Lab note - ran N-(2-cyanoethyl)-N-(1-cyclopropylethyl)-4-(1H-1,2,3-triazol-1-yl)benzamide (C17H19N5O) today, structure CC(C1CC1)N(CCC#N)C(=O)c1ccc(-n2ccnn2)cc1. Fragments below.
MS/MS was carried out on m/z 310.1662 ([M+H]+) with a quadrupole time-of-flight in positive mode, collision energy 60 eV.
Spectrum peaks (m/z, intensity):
89.039 [10%] "C7H5+"
91.054 [4%] "C7H7+"
116.050 [12%]
117.057 [5%]
145.064 [100%]
201.078 [4%] "C10H9N4O+"
Ion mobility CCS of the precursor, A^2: 182.9
